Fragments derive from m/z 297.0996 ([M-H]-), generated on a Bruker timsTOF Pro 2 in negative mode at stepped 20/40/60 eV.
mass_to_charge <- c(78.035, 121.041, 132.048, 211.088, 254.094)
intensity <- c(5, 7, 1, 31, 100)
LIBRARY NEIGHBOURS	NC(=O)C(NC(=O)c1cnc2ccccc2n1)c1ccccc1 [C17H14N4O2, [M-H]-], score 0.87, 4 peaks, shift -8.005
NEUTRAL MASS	298.1066
FORMULA	C15H14N4O3
FRAGMENTS	254.094 C14H12N3O2-, 211.088 C13H11N2O-, 121.041 C6H5N2O-, 78.035 C5H4N-
GROUPS	amide; benzene ring; pyridine
SMILES	NC(=O)c1cccc(C(=O)NC(C(N)=O)c2ccccc2)n1
